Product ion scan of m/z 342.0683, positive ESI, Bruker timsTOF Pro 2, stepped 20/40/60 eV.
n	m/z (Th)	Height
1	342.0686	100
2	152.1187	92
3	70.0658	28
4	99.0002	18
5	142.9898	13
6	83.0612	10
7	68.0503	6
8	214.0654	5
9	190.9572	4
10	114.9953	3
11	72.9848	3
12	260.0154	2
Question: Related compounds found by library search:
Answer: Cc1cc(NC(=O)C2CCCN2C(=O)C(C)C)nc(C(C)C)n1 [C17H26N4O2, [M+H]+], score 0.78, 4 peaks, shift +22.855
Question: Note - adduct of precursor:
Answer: [M+H]+
Question: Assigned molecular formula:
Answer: C14H16ClN3O3S
Question: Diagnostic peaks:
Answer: 70.0658 = pyrrolinium (proline/pyrrolidine immonium)
Question: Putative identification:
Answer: 2-chloro-6-{[3-(4-methyl-1H-pyrazol-1-yl)pyrrolidin-1-yl]sulfonyl}phenol
Question: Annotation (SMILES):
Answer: Cc1cnn(C2CCN(S(=O)(=O)c3cccc(Cl)c3O)C2)c1
